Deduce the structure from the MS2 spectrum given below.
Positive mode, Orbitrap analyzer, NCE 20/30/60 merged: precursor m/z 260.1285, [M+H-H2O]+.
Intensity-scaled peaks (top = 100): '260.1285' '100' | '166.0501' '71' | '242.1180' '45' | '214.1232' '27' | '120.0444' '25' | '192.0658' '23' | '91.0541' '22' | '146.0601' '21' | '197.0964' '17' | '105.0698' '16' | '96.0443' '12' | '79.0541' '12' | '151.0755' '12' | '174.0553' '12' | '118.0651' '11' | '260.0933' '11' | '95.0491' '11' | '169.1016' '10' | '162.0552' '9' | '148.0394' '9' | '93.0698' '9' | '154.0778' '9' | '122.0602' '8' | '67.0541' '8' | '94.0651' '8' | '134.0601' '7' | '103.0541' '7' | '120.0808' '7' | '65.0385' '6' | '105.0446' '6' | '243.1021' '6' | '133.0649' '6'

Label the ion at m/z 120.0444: C7H6NO+
Losses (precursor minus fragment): H2O (water) to 242.1180; CH2O2 (formic acid (or H2O + CO)) to 214.1232; C5H8 (isoprene (C5H8)) to 192.0658
Proposed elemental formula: C15H19NO4
Rings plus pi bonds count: 7
In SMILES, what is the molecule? C12CCC3(C)OC(=O)C1(CC(=O)C=C(C)C(N)=O)C3C2
Which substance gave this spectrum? Pinthunamide
